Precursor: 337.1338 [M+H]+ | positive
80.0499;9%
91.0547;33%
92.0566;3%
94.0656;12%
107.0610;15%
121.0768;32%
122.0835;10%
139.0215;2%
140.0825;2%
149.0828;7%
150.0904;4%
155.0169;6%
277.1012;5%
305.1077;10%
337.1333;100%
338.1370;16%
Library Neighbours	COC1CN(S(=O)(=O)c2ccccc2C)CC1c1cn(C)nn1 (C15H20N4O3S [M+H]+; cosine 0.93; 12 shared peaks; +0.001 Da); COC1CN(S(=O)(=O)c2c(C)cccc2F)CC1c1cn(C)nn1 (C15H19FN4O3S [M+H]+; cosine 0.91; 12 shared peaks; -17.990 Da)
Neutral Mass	336.1256
Formula	C15H20N4O3S
Precursor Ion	C15H21N4O3S+
Rdbe	8
Groups	methoxy, sulfonamide, benzene ring, pyrrolidine
Smiles	COC1CN(S(=O)(=O)c2ccc(C)cc2)CC1c1cn(C)nn1
Instrument	Bruker timsTOF Pro 2
Collision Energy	20/40/60 eV combined
Ccs	177.1
